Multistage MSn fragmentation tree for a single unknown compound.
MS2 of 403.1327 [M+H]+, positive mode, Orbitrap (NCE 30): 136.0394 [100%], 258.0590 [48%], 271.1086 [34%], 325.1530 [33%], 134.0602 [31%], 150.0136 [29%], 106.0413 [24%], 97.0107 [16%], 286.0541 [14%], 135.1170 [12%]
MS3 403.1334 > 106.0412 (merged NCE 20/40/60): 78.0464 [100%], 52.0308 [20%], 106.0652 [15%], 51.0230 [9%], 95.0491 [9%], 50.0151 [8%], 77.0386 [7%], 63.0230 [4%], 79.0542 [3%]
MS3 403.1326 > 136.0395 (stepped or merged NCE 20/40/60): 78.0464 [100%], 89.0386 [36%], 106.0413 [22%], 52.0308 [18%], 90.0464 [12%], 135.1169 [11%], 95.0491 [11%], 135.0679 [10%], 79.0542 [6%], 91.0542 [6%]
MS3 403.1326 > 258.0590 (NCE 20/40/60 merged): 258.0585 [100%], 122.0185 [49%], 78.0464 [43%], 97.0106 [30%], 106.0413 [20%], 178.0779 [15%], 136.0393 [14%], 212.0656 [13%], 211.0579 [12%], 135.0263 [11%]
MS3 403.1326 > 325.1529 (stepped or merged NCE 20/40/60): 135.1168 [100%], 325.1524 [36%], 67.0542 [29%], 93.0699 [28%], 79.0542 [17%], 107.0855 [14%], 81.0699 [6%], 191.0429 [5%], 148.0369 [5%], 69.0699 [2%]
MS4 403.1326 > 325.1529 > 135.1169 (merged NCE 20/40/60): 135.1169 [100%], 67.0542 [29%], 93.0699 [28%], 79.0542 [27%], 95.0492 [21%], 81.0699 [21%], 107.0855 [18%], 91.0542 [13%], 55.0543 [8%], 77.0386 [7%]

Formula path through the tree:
C20H23N2O5S+ -(C13H17N2O4S)-> C7H6O+
C20H23N2O5S+ -(C13H17NO3S)-> C7H6NO2+
C20H23N2O5S+ -(C6H11NO3)-> C14H12NO2S+
C20H23N2O5S+ -(CH2O2S)-> C19H21N2O3+
- Best-fit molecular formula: C20H22N2O5S
- SMILES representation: O=[N+]([O-])c1ccc(COc2ccc(CC3NC(C(=O)OCC)CS3)cc2)cc1
